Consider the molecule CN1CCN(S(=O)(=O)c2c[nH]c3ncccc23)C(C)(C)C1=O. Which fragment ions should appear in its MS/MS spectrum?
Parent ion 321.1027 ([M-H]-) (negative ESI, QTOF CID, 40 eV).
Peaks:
# TALL
116.0384 [C7H4N2-],132.0332,180.0000 [C7H4N2O2S-]
# MEDIUM
115.0309 [C7H3N2-]
Ion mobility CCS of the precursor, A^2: 170.7
